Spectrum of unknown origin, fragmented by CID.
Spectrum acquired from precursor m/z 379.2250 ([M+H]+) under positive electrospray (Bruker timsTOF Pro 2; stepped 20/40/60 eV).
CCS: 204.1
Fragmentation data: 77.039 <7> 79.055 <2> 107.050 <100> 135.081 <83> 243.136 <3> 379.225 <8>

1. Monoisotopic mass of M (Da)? 378.2168
2. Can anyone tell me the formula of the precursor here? C21H27N6O+
3. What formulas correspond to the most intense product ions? 135.081 C9H11O+, 107.050 C7H7O+, 77.039 C6H5+
4. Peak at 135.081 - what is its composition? C9H11O+
5. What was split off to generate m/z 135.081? C12H16N6
6. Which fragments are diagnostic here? 107.050 = hydroxybenzyl, 77.039 = phenyl
7. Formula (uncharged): C21H26N6O
8. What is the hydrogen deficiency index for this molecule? 12
9. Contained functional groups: tertiary amine; aniline nitrogen; benzene ring; piperazine; imidazole; pyrimidine
10. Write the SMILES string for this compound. CCOc1ccc(CN2CCN(c3ncnc4c3ncn4C3CC3)CC2)cc1
